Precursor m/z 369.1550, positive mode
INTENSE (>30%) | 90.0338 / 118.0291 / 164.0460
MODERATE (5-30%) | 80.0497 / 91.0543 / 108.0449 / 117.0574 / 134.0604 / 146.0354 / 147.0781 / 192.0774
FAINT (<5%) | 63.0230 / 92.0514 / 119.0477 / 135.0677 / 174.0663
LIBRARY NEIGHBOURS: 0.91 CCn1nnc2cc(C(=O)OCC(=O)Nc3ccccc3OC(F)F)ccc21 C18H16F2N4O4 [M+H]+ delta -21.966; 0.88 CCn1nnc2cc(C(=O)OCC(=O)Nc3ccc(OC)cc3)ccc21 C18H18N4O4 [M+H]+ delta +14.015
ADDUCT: [M+H]+
FORMULA: C19H20N4O4
PRECURSOR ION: C19H21N4O4+
FRAGMENTS: 192.0774 C9H10N3O2+; 164.0460 C7H6N3O2+; 118.0291 C7H4NO+; 91.0543 C7H7+; 90.0338 C6H4N+
SMILES: CCn1nnc2cc(C(=O)OCC(=O)Nc3cc(C)ccc3OC)ccc21
INSTRUMENT: Bruker timsTOF Pro 2
COLLISION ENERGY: 60 eV
CCS: 201.7
